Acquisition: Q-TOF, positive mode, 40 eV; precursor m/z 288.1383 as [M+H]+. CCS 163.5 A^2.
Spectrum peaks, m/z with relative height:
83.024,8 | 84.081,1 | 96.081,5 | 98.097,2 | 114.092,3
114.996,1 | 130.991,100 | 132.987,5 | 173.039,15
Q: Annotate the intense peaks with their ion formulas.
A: 173.039 C6H9N2O2S+, 130.991 C3H3N2O2S+, 114.092 C6H12NO+, 96.081 C6H10N+
Q: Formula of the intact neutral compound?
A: C12H21N3O3S
Q: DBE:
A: 4
Q: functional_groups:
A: alcohol; sulfonamide; pyrrolidine; pyrazole
Q: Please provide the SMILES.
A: CC1CN(S(=O)(=O)c2cnn(C(C)C)c2)CC1CO
